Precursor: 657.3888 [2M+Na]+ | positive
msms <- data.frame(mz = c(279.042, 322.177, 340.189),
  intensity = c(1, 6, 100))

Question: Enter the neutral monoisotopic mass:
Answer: 317.1991
Question: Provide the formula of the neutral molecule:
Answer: C19H27NO3
Question: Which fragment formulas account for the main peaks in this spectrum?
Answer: 340.189 C19H27NNaO3+; 322.177 C19H25NNaO2+
Question: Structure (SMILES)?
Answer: O=C(CC1(CO)CC1)N1CCC(OCCCc2ccccc2)C1
Question: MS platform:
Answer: Bruker timsTOF Pro 2
Question: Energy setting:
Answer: 60 eV
Question: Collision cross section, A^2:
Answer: 254.2
